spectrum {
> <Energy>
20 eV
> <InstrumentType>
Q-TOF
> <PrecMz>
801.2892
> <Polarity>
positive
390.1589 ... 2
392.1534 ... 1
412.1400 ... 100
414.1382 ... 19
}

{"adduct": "[2M+Na]+", "formula": "C20H24ClN3O3", "rdbe": "10"}
